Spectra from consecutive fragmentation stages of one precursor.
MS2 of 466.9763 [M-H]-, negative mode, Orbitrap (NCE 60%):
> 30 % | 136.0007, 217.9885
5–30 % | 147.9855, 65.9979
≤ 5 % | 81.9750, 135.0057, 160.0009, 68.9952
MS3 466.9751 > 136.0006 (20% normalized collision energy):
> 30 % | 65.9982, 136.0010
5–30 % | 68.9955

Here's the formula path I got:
C16H11ClF3N2O5S2- -(C12H10ClNO4S2)-> C4HF3NO-
{"formula": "C16H12ClF3N2O5S2", "name": "N-(2-chloro-4,6-dimethoxyphenyl)-4-[5-(trifluoromethyl)-1,2-oxazol-3-yl]thiophene-2-sulfonamide", "smiles": "COc1cc(Cl)c(NS(=O)(=O)c2cc(-c3cc(C(F)(F)F)on3)cs2)c(OC)c1"}
